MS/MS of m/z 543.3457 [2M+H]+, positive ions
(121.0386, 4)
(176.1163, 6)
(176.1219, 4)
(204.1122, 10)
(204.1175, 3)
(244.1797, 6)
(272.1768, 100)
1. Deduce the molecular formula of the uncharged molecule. C16H21N3O
2. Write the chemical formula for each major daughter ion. 272.1768 C16H22N3O+; 244.1797 C15H22N3+; 204.1122 C11H14N3O+
3. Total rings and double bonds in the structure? 8
4. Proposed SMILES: O=C(c1ccnc(NC2CCCC2)c1)N1CC2CC1C2
5. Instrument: Bruker timsTOF Pro 2
6. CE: stepped 20/40/60 eV
7. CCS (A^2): 247.2
